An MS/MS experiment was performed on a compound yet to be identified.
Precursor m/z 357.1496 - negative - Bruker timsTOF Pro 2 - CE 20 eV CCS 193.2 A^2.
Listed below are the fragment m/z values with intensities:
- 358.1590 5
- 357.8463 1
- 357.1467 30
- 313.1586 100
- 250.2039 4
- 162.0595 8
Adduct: [M-H]-
Formula: C16H26N2O5S
Smiles: C1(S(=O)(=O)N2CCC(C(=O)O)C2CC)CN(C(=O)C2CCCC2)C1
Name: 1-[(1-cyclopentanecarbonylazetidin-3-yl)sulfonyl]-2-ethylpyrrolidine-3-carboxylic acid
